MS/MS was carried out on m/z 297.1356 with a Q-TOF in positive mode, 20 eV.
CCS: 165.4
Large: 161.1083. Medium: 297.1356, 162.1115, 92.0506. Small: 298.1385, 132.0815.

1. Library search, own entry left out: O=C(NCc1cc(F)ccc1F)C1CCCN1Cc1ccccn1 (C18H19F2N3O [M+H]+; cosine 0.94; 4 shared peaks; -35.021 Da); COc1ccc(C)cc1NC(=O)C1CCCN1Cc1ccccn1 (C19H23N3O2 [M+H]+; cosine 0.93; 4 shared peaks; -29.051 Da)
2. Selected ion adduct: [M+H]+
3. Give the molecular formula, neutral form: C16H16N4O2
4. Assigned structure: c1cncc(CN(Cc2nc(-c3ccoc3)no2)C2CC2)c1
